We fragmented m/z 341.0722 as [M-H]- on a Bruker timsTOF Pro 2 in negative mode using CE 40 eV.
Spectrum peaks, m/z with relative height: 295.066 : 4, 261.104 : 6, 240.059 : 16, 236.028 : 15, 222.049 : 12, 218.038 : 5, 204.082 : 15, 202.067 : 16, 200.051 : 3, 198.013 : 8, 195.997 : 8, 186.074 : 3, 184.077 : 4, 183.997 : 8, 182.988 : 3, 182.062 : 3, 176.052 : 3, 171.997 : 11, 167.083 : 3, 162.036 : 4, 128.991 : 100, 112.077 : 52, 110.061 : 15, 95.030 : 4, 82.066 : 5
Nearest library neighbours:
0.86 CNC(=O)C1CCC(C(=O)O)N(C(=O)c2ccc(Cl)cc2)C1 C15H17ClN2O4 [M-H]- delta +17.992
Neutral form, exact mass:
342.0783
Formula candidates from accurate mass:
C15H16ClFN2O4 (+3.5 ppm), C17H7FN8 (+5.0 ppm), C9H8F6N8 (+5.5 ppm), C14H19ClF3O2P (+9.2 ppm); 103 CHNOPSFCl formulas within 10 ppm
Which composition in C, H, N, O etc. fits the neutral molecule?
C15H16ClFN2O4
Contained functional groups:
carboxylic acid, amide, benzene ring, piperidine, aryl fluoride, aryl chloride
Deduced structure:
CNC(=O)C1CCC(C(=O)O)N(C(=O)c2ccc(F)c(Cl)c2)C1
What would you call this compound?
(2S,5S)-1-(3-chloro-4-fluorobenzoyl)-5-(methylcarbamoyl)piperidine-2-carboxylic acid
